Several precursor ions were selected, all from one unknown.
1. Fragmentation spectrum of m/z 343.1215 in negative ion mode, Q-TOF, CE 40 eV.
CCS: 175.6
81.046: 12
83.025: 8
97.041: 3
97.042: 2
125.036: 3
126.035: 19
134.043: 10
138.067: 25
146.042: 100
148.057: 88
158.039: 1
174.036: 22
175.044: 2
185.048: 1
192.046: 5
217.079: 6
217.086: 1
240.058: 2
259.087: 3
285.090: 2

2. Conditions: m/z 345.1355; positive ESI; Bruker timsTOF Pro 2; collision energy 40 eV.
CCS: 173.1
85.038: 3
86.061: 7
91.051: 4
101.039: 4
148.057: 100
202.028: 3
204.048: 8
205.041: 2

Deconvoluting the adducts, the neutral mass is 344.1288 from 343.1215 as [M-H]-; 344.1282 from 345.1355 as [M+H]+.
formula	C17H17FN4O3
fragments	from the [M-H]- precursor, 174.036 C10H5FNO-, 148.057 C9H7FN-, 146.042 C9H5FN-, 138.067 C6H8N3O-, 126.035 C9H4N-
smiles	Cc1nnc(C2COCCN2C(=O)Cc2c[nH]c3ccc(F)cc23)o1
